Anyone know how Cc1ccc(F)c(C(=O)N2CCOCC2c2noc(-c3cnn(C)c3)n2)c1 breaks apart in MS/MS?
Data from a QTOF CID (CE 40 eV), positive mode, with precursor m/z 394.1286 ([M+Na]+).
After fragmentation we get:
137.041 <100>[C8H6FO+]  190.089 <8>  109.035 <8>  190.085 <7>  275.138 <7>  109.045 <5>[C7H6F+]  109.042 <3>  127.089 <3>  190.083 <2>
CCS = 197.5
